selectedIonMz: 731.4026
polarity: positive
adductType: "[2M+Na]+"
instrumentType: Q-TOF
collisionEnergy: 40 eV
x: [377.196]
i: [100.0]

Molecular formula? C20H26N4O2. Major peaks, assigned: 377.196 C20H26N4NaO2+.
